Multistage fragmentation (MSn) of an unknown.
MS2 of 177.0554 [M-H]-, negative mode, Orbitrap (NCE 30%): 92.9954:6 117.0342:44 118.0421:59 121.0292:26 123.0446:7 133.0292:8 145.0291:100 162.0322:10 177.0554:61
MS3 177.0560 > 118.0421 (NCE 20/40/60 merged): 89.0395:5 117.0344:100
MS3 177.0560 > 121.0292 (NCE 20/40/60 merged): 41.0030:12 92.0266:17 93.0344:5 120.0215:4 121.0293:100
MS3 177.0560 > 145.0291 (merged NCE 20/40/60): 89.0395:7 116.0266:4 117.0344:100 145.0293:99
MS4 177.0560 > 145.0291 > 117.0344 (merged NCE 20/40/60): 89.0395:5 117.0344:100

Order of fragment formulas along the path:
C10H9O3- -(C2H3O2)-> C8H6O-
C10H9O3- -(C3H4O)-> C7H5O2-
C10H9O3- -(CH4O)-> C9H5O2- -(CO)-> C8H5O-
- Provide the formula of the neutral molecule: C10H10O3
- What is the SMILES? Oc1ccc(C=CC(=O)OC)cc1
- Record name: Methyl 4-hydroxycinnamate
- Organisms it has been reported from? Plumeria obtusa, Phellodendron chinense, Phellodendron amurense and 14 more
